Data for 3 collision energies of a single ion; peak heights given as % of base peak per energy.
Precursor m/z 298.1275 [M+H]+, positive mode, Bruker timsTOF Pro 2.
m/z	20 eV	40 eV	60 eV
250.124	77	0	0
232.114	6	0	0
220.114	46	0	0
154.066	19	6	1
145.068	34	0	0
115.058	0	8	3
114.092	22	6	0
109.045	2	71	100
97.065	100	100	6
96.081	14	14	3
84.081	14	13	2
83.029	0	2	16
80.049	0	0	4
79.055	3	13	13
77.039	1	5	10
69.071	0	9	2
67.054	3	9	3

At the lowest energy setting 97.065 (C6H9O+) is the base peak; at the highest, 109.045 (C7H6F+) is.
1. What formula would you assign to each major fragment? 250.124 C14H17FNO2+, 220.114 C13H15FNO+, 154.066 C8H9FNO+, 145.068 C7H13OS+, 114.092 C6H12NO+, 109.045 C7H6F+, 97.065 C6H9O+, 96.081 C6H10N+
2. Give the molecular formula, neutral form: C15H20FNO2S
3. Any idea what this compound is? 2-(2-fluorophenyl)-N-{[4-(methylsulfanyl)oxan-4-yl]methyl}acetamide
4. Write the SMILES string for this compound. CSC1(CNC(=O)Cc2ccccc2F)CCOCC1
